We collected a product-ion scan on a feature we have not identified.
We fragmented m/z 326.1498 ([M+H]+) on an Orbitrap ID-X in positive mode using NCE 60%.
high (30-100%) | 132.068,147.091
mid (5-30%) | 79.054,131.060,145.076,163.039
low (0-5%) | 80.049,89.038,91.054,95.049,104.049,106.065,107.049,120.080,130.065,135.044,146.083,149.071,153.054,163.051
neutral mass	325.1426
precursor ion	C18H20N3O3+
formula	C18H19N3O3
rdbe	11
groups	carboxylic acid; amide; benzene ring; pyrimidine
smiles	C(=O)(O)Cc1ccc(C(=O)NC(c2nccc(C)n2)C2CC2)cc1
